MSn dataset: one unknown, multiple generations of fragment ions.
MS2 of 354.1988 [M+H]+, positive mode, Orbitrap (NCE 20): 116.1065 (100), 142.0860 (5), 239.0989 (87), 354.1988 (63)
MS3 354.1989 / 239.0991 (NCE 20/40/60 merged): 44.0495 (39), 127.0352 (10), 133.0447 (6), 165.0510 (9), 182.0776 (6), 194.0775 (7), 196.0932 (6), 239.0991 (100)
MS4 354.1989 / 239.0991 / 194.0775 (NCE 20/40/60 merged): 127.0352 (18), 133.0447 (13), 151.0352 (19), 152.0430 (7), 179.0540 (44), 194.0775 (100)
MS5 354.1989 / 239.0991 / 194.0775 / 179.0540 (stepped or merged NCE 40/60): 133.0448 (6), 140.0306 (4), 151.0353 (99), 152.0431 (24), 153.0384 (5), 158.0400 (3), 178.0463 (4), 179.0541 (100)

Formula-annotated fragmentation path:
C18H26F2N3O2+, minus C6H13NO gives C12H13F2N2O+, minus CH3NO gives C11H10F2N+, minus CH3 gives C10H7F2N+
{"formula": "C18H25F2N3O2", "smiles": "COCC1CCN(C(=O)NC2CCN(C)C2c2ccc(F)c(F)c2)C1"}
